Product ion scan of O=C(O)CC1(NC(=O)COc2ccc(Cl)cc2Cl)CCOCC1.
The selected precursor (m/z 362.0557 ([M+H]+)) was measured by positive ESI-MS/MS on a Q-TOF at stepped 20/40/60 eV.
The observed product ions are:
71.0498, 8; 79.0549, 9; 97.0654, 9; 111.0001, 25; 113.0603, 14; 125.0602, 57; 144.9608, 19; 146.9769, 17; 172.9672, 7; 174.9718, 84; 219.9933, 100; 284.0248, 7; 302.0351, 17; 344.0458, 19; 362.0556, 7
